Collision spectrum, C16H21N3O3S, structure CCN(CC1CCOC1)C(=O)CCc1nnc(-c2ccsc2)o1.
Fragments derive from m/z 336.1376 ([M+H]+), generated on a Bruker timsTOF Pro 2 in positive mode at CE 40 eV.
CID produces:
{"mz": [109.011, 110.007, 110.991, 130.123, 136.022, 137.019, 151.033, 153.012, 165.012, 179.028, 184.134, 207.023],
 "intensity": [7, 6, 12, 5, 62, 15, 4, 5, 19, 8, 3, 100]}
